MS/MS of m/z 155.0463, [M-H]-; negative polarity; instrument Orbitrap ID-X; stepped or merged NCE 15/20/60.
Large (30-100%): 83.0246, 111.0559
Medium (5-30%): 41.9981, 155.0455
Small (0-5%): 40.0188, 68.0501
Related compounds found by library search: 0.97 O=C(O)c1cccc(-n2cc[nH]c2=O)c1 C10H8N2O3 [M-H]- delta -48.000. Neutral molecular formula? C6H8N2O3. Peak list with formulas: 111.0559 C5H7N2O-; 83.0246 C3H3N2O-; 41.9981 CNO-. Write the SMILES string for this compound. CCn1c(C(=O)O)c[nH]c1=O.
